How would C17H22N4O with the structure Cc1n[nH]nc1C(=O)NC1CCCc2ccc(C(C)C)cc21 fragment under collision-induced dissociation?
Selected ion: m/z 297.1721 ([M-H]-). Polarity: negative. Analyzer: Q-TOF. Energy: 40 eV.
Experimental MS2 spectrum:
strong (>30%): 82.0399 297.1717 133.1020
medium (5-30%): 125.0464 158.0978 211.1250 198.0365
weak (<5%): 186.1282 151.0645
Collision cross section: 193.4
